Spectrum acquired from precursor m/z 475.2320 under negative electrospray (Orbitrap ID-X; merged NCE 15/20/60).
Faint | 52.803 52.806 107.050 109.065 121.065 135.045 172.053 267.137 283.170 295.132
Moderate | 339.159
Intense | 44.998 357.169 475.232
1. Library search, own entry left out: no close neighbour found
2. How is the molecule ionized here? [M+HCOO]-
3. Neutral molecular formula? C25H34O6
4. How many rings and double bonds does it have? 9
5. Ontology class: Lipids and lipid-like molecules > Steroids and steroid derivatives > Hydroxysteroids
6. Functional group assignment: ketone, alcohol, steroid-type tetracycle
7. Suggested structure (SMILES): O1C(CCC)OC2CC3C4CCC5=CC(=O)C=CC5(C)C4C(O)CC3(C)C12C(=O)CO
8. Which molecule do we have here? budesonide
